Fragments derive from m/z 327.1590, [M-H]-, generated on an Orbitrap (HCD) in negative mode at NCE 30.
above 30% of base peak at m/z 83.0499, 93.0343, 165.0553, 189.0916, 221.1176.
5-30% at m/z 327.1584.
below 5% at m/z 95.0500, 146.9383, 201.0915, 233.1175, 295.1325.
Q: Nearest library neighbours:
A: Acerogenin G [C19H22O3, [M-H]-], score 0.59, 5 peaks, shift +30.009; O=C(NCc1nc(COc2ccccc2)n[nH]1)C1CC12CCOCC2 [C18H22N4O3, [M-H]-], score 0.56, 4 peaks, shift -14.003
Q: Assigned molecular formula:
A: C20H24O4
Q: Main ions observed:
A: 221.1176 C13H17O3-; 189.0916 C12H13O2-; 83.0499 C5H7O-
Q: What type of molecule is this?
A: Phenylpropanoids and polyketides > Diarylheptanoids > Linear diarylheptanoids
Q: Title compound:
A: 1,7-Bis(4-hydroxyphenyl)-5-methoxy-3-heptanone
Q: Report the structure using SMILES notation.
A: COC(CCc1ccc(O)cc1)CC(=O)CCc1ccc(O)cc1
